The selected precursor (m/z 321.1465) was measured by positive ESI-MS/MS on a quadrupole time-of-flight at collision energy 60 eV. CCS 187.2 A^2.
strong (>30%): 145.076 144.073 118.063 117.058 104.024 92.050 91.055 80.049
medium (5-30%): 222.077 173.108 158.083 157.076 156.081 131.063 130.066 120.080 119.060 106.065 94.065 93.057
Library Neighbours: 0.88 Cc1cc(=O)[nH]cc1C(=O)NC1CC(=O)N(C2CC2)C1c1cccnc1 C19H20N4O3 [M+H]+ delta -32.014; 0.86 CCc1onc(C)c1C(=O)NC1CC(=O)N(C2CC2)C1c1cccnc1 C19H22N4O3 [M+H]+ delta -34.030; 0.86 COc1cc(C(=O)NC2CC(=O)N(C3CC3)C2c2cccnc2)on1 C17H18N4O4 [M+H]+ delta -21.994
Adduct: [M+H]+
Neutral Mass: 320.1386
Formula: C17H16N6O
Smiles: N1(C2CC2)C(=O)CC(Nc2cnc(C#N)cn2)C1c1cccnc1
